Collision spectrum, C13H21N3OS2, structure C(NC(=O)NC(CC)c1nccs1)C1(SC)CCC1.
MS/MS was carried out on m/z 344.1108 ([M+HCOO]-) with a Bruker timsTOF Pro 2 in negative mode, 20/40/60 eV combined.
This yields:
# ProductMz, I, Annotation
83.990, 11, C3H2NS-
122.062, 4, 
159.055, 4, 
167.028, 19, C7H7N2OS-
225.106, 8, 
250.101, 100, C12H16N3OS-
298.105, 92, C13H20N3OS2-
